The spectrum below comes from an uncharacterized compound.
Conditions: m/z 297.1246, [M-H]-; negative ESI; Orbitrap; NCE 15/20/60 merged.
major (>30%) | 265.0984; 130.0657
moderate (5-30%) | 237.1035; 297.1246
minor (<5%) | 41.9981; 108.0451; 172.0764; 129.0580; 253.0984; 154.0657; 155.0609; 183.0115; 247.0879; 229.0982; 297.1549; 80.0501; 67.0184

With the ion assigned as [M-H]-, the free molecule has mass 297.1246 + 1.0073 = 298.1319.
5 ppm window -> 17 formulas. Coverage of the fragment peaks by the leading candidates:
C8H20FN6O3P +0.1 ppm, 99%
C17H18N2O3 +0.4 ppm, 98%
C10H18N8OS -1.9 ppm, 92%
C10H24ClN4O2P -2.2 ppm, 65%
C14H19FN2O4 -3.4 ppm, 96%
Coverage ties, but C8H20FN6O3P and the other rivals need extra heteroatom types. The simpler C17H18N2O3 is right (+0.4 ppm; RDBE 10).
Assigned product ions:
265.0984 C16H13N2O2-, loss of methanol (CH4O)
237.1035 C15H13N2O-, loss of C2H4O2
130.0657 C9H8N-, loss of C8H9NO3
108.0451 C6H6NO-, loss of C11H11NO2
41.9981 CNO-, loss of C16H17NO2; cyanate
Fragment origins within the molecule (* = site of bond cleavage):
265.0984 *CC(NC(=O)c1cc2cccc(C)c2[nH]1)c1ccco1
130.0657 *c1cc2cccc(C)c2[nH]1
108.0451 *CC(N*)c1ccco1
Conclusion: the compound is COCC(NC(=O)c1cc2cccc(C)c2[nH]1)c1ccco1, formula C17H18N2O3.
